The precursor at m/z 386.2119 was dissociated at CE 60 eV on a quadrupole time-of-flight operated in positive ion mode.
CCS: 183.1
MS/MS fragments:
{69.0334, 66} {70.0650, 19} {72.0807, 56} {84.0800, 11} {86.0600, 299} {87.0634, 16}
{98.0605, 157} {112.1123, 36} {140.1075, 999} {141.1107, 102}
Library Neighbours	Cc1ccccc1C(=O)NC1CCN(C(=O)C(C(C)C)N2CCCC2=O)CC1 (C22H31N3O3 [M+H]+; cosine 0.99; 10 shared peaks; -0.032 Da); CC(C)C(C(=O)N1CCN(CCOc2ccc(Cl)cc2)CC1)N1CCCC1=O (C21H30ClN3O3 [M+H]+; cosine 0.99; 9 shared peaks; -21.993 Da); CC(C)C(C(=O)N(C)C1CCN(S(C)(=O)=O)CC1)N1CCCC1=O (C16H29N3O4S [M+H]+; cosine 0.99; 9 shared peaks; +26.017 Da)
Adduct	[M+H]+
Neutral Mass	385.2035
Formula	C18H31N3O4S
Fragments	140.1075 C8H14NO+; 98.0605 C5H8NO+; 86.0600 C4H8NO+; 72.0807 C4H10N+; 69.0334 C4H5O+
Diagnostic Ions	72.0807 = valine immonium
Smiles	CC(C)C(C(=O)N1CCC(S(=O)(=O)N2CCCC2)CC1)N1CCCC1=O
Name	1-{3-methyl-1-oxo-1-[4-(pyrrolidine-1-sulfonyl)piperidin-1-yl]butan-2-yl}pyrrolidin-2-one
